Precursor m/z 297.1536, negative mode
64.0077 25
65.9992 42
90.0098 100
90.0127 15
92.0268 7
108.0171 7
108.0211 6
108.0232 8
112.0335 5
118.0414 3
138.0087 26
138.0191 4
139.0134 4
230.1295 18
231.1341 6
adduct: [M-H]-
formula: C14H20F2N4O
fragments: 108.0211 C4H2N3O-; 90.0098 C4N3-; 65.9992 C3NO-
smiles: O=C(Nc1cnn(C(F)F)c1)N1CCC2(CCCC2)CC1
instrument: Bruker timsTOF Pro 2
collision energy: 60 eV
ccs: 174.2
